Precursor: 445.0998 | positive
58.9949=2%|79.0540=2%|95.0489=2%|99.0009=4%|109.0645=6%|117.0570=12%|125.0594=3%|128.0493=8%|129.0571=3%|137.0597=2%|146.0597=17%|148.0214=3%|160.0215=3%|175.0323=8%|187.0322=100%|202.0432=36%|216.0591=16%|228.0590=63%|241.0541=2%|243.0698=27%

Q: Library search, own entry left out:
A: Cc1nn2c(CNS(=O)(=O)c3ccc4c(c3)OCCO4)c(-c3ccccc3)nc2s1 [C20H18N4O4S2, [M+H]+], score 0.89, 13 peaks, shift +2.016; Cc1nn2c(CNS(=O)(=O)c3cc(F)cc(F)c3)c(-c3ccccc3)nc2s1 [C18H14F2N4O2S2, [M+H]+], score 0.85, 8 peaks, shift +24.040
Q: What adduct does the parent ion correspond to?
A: [M+H]+
Q: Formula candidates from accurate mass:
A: C20H20N4O4S2 (-0.2 ppm), C11H22FN8O4PS2 (-0.4 ppm), C29H17O3P (+2.2 ppm), C18H21ClN2O9 (-2.3 ppm), C19H25ClN2O4S2 (-4.3 ppm); 177 CHNOPSFCl formulas within 5 ppm
Q: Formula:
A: C20H20N4O4S2
Q: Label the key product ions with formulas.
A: 243.0698 C12H11N4S+; 228.0590 C12H10N3S+; 216.0591 C11H10N3S+; 202.0432 C10H8N3S+; 109.0645 C7H9O+
Q: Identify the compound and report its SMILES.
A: COc1ccc(OC)c(S(=O)(=O)NCc2c(-c3ccccc3)nc3sc(C)nn23)c1
Q: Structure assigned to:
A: 2,5-DIMETHOXY-N-({2-METHYL-6-PHENYLIMIDAZO[2,1-B][1,3,4]THIADIAZOL-5-YL}METHYL)BENZENE-1-SULFONAMIDE
Q: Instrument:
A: Orbitrap ID-X
Q: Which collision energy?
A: NCE 60%
